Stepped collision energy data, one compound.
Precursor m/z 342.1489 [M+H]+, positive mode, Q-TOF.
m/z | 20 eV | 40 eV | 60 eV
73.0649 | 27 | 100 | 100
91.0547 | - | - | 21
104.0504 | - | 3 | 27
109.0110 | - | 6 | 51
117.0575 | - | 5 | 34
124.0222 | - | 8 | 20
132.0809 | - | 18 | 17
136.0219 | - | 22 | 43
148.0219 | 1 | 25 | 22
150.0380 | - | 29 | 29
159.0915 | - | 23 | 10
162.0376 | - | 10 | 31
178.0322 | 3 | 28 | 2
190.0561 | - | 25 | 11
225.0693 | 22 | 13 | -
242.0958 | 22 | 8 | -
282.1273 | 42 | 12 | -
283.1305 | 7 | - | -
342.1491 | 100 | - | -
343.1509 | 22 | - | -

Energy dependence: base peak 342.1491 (C15H24N3O4S+) at low CE -> 73.0649 (C4H9O+) at high CE.
fragments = 282.1273 C13H20N3O2S+, 242.0958 C10H16N3O2S+, 225.0693 C10H13N2O2S+, 178.0322 C9H8NOS+, 162.0376 C9H8NS+, 159.0915 C10H11N2+, 150.0380 C8H8NS+, 148.0219 C8H6NS+
formula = C15H23N3O4S
smiles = CCC(OC)C(=O)N1CCN(c2ccccc2S(N)(=O)=O)CC1
